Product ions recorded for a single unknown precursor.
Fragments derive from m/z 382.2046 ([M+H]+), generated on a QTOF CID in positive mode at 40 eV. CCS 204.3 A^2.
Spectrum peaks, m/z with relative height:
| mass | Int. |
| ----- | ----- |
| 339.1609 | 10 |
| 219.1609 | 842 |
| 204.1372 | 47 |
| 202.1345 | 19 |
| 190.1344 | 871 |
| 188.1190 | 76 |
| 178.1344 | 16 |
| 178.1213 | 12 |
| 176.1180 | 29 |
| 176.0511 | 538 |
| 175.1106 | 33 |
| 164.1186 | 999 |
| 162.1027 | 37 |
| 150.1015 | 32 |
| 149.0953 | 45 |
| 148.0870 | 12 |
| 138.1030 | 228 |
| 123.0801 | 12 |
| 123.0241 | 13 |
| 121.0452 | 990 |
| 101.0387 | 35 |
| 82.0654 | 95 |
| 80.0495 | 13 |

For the [M+H]+ case the neutral comes to 382.2046 - 1.0073 = 381.1973 Da.
Of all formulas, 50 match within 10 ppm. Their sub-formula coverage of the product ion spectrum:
C18H25F2N5O2 -0.8 ppm, 100%
C19H29FN3O2P -2.1 ppm, 100%
C21H24FN5O +2.2 ppm, 100%
C20H29ClFN3O -2.6 ppm, 100%
C21H24FN5O or C18H25F2N5O2? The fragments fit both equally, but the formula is C21H24FN5O (+2.2 ppm, RDBE 12).
Fragment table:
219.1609 C12H19N4+, loss of C9H6FNO
190.1344 C11H16N3+, loss of C10H9FN2O
176.0511 C10H7FNO+, loss of C11H18N4
164.1186 C9H14N3+, loss of C12H11FN2O
138.1030 C7H12N3+, loss of C14H13FN2O
Substructures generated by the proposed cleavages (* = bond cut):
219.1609 *CN1CCN(c2nccc(C(C)C)n2)CC1
190.1344 *CCN(CC*)c1nccc(C(C)C)n1
176.0511 *Cc1ncc(-c2ccc(F)cc2)o1
138.1030 *N(*)c1nccc(C(C)C)n1
The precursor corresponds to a C21H24FN5O species with structure CC(C)c1ccnc(N2CCN(Cc3ncc(-c4ccc(F)cc4)o3)CC2)n1.
